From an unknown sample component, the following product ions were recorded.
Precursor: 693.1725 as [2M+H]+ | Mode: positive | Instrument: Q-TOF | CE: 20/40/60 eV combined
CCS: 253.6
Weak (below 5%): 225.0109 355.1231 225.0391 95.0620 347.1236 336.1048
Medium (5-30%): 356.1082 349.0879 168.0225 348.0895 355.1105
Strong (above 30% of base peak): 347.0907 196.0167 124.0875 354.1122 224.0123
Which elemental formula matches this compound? C16H15ClN4O3. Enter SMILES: C1c2[nH]ncc2CCN1C(=O)CN1C(=O)COc2ccc(Cl)cc21.
